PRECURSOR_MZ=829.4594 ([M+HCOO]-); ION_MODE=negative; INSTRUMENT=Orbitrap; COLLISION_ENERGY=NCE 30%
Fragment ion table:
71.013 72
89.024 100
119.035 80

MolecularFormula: C41H68O14. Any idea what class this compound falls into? Steroidal glycosides. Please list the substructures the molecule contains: alcohol; glycoside; steroid-type tetracycle. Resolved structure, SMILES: CC(C)(O)C1CCC(C)(C2C(O)CC3(C)C4CC(OC5OC(CO)C(O)C(O)C5O)C5C(C)(C)C(OC6OCC(O)C(O)C6O)CCC56CC46CCC23C)O1. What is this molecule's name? Astragaloside IV. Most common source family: Fabaceae.
